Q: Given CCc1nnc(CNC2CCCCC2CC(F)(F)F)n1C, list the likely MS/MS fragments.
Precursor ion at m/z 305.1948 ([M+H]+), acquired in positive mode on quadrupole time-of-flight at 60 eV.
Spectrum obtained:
small [0-5%] | 123.042 [C5H6F3+] / 103.036 [C5H5F2+] / 81.071 [C6H9+] / 70.066 [C4H8N+]
medium [5-30%] | 84.056 [C3H6N3+] / 71.061
large [30-100%] | 112.087 [C5H10N3+] / 97.064 [C4H7N3+]
CCS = 168.1
